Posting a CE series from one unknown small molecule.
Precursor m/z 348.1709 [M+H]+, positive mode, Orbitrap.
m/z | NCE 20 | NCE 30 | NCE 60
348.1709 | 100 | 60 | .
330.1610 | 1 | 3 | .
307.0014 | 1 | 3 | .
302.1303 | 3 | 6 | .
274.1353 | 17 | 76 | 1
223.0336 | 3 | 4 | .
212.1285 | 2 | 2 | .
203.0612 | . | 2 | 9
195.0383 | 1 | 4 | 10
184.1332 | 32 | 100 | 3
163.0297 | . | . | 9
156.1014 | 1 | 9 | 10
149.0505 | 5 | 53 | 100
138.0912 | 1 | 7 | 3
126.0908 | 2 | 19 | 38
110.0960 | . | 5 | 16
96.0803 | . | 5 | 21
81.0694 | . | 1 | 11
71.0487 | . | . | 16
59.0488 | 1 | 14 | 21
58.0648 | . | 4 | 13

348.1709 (C18H23FN3O3+) rules the low-energy spectrum, and 149.0505 (C8H6FN2+) rules the high-energy one.
{"formula": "C18H22FN3O3", "smiles": "CCOCC(=O)N1CCCC(Cc2nc(-c3ccccc3F)no2)C1"}
